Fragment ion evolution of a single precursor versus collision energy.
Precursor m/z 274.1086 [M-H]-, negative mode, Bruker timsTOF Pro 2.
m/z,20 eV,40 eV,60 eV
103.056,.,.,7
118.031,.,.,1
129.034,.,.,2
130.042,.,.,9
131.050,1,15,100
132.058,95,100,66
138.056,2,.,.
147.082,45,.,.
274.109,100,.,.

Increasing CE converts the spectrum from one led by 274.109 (C15H16NO4-) to one led by 131.050 (C9H7O-).
{"fragments": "147.082 C10H11O-; 132.058 C9H8O-; 131.050 C9H7O-", "formula": "C15H17NO4", "smiles": "O=C1CC(C(=O)O)C(c2ccc(OC)cc2)N1C1CC1"}
